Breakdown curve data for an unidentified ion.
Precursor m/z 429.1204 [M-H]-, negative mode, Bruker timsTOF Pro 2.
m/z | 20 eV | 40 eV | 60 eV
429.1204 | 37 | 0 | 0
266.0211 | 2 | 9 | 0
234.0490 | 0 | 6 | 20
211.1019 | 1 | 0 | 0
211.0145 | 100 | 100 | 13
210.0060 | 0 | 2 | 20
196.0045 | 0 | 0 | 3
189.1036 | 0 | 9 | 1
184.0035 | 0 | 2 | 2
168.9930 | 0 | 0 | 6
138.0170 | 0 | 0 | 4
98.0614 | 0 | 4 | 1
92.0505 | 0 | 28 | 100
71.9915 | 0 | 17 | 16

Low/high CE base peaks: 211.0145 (C9H5F2N2S-) / 92.0505 (C6H6N-).
MolecularFormula: C21H20F2N4O2S
Annotation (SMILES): CC(C)(NCC(=O)Nc1nc(-c2ccc(F)c(F)c2)cs1)C(=O)Nc1ccccc1
